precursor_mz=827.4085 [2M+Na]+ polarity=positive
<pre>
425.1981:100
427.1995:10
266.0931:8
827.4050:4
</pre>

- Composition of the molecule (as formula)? C21H30N4O2S
- Which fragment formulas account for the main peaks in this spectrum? 425.1981 C21H30N4NaO2S+
- Elucidated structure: N1(CC)CCN(C(=O)C(C)Sc2nnc(-c3ccc(C(C)(C)C)cc3)o2)CC1
- Which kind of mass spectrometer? Bruker timsTOF Pro 2
- Collision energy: stepped 20/40/60 eV
- CCS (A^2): 292.4
